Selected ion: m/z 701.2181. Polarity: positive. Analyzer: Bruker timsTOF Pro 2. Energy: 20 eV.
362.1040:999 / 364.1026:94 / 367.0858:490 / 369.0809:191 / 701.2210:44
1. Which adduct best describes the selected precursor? [2M+Na]+
2. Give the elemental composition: C16H21NO5S
